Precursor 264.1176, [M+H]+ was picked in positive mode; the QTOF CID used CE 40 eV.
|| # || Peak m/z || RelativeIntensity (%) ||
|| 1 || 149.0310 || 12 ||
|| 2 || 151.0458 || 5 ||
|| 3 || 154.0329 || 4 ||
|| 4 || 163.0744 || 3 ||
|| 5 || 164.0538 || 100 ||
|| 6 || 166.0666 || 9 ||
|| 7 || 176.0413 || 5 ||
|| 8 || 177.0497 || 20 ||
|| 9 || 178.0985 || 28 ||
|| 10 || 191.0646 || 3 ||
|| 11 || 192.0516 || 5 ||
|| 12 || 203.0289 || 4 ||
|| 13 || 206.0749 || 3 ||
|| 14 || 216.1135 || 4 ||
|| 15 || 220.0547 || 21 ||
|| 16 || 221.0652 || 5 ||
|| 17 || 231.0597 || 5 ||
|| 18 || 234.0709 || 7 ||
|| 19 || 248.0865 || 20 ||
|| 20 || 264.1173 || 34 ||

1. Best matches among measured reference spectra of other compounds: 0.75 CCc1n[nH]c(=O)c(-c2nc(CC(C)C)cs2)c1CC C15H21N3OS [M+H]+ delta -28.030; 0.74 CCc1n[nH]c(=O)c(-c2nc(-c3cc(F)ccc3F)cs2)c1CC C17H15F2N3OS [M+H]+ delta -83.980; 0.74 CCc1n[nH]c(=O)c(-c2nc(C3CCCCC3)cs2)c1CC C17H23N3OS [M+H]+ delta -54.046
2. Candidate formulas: C13H17N3OS (+4.1 ppm), C15H15F2NO (-7.0 ppm), C10H21N3OS2 (-8.7 ppm); 17 CHNOPSFCl formulas within 10 ppm
3. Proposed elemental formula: C13H17N3OS
4. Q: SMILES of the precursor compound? CCc1csc(-c2c(CC)c(CC)n[nH]c2=O)n1
